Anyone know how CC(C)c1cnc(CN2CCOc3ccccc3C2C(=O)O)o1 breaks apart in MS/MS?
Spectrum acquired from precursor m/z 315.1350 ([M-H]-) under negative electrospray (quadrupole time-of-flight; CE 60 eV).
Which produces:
m/z  RelativeIntensity  label
110.0603  100  C6H8NO-
106.0655  81  C7H8N-
108.0453  79  C6H6NO-
94.0661  62  C6H8N-
124.0764  57  C7H10NO-
97.0644  33
80.0504  19  C5H6N-
122.0592  16  C7H8NO-
82.0278  10  C4H4NO-
94.0297  9  C5H4NO-
81.0323  8
95.0501  8  C6H7O-
92.0490  8  C6H6N-
125.0466  3  C6H7NO2-
